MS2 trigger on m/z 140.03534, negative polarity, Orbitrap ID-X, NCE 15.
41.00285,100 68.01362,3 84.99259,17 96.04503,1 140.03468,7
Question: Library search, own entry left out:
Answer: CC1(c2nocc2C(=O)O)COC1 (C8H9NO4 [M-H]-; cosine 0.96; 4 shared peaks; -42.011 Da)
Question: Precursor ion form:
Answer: [M-H]-
Question: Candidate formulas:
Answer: C6H7NO3 (+0.2 ppm), C4H9F2NS (+1.7 ppm)
Question: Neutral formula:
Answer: C6H7NO3
Question: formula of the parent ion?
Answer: C6H6NO3-
Question: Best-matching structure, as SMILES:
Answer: CCc1nocc1C(=O)O
